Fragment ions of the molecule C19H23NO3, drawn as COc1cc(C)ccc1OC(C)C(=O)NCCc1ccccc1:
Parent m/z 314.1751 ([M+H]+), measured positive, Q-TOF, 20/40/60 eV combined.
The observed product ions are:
m/z: 91.055,104.062,105.070,136.052,148.113,165.091,176.107,314.176
norm. int.: 19,50,100,22,62,70,21,24
CCS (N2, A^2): 176.1
